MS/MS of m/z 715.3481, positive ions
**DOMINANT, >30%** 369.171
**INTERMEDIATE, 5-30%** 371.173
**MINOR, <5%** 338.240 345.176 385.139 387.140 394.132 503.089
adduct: [2M+Na]+
formula: C18H23FN4O2
instrument: Bruker timsTOF Pro 2
collision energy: 20 eV
ccs: 250.1
